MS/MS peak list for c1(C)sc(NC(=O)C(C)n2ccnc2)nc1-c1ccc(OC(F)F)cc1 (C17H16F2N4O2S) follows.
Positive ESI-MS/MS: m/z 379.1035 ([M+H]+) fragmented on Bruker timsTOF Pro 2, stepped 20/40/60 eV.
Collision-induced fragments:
95.0609 / 2; 123.0557 / 8; 147.0268 / 7; 165.0377 / 4; 189.0544 / 3; 215.0328 / 3; 215.0649 / 6; 216.0721 / 12; 233.0749 / 3; 256.0610 / 3; 257.0567 / 16; 263.0660 / 2; 283.0724 / 100; 311.0666 / 8; 379.1051 / 87
